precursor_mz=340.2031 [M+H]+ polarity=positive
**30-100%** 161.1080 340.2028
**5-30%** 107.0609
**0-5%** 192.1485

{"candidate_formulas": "C17H26FN3O3 (0.0 ppm), C13H25N9S (+1.4 ppm), C20H25N3O2 (+3.4 ppm), C17H29ClF3N (+5.2 ppm), C10H29N9S2 (-8.6 ppm); 28 CHNOPSFCl formulas within 10 ppm", "formula": "C20H25N3O2", "precursor_ion": "C20H26N3O2+", "smiles": "c1ccc(N2CCC(N(C)C(=O)COc3ccccc3C)CC2)nc1", "instrument": "Bruker timsTOF Pro 2", "collision_energy": "20 eV", "ccs": "175.7"}
